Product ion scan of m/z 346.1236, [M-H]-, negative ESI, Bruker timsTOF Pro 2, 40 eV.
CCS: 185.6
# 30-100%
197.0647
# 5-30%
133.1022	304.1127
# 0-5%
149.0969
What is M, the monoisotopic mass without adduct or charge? 347.1304. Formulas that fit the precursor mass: C17H21N3O3S (+1.5 ppm), C13H20F2N5O2P (-4.0 ppm), C9H17F4N7O3 (-5.8 ppm), C10H22FN3O9 (-9.0 ppm); 71 CHNOPSFCl formulas within 10 ppm. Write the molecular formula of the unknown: C17H21N3O3S. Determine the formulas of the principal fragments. 304.1127 C15H18N3O2S-; 197.0647 C10H13O2S-; 133.1022 C10H13-. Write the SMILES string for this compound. CC(=O)Nc1ncccc1NS(=O)(=O)c1ccc(CC(C)C)cc1.
